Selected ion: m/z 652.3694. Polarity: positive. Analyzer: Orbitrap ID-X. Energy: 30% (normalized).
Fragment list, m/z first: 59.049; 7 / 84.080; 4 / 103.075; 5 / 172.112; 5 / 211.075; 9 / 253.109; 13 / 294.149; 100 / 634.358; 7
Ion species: [M+H]+
Monoisotopic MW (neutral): 651.3619
Formula, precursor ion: C34H54NO11+
Determine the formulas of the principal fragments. 634.358 C34H52NO10+, 294.149 C19H20NO2+, 253.109 C16H15NO2+, 211.075 C14H11O2+, 59.049 C3H7O+
How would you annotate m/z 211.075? C14H11O2+
Precursor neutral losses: H2O (water) to 634.358
Diagnostic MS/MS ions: 84.080 = tetrahydropyridinium (piperidine type)
Best-fit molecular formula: C34H53NO11
From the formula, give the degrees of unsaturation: 9
Superclass/class: Phenanthrenes and derivatives
Functional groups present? phenol, alcohol, methoxy, tertiary amine, benzene ring, piperidine
Please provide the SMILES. C=CCN1CCC23c4c5ccc(O)c4OC2C(OCCOCCOCCOCCOCCOCCOCCOC)CCC3(O)C1C5
Proper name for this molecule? Naloxegol
